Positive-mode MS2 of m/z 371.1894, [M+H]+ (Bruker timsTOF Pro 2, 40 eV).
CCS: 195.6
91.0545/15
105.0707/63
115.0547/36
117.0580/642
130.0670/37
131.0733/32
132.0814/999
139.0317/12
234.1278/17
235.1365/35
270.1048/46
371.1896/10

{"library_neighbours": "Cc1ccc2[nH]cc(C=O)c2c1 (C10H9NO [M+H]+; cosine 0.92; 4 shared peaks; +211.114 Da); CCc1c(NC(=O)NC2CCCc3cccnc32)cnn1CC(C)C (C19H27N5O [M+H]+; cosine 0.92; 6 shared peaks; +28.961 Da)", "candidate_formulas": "C17H24F2N4O3 (+1.3 ppm), C15H26F4N4S (+1.9 ppm), C20H32ClO2P (-1.9 ppm), C22H27ClN2O (+2.5 ppm), C18H33Cl2FO2 (-5.5 ppm); 63 CHNOPSFCl formulas within 10 ppm", "formula": "C22H27ClN2O", "precursor_ion": "C22H28ClN2O+", "smiles": "OC1CCN(Cc2cccc(NC3CC(c4ccccc4Cl)C3)c2)CC1"}
